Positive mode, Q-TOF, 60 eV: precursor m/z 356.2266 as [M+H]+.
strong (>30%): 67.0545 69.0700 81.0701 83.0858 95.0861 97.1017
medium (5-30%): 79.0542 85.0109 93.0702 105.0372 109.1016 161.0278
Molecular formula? C19H33NO3S
Loss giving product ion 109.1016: C11H21NO3S
How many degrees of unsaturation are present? 4
Structure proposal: O=C(NCC1(C2CCCCC2)CCCCC1)C1CCCCS1(=O)=O
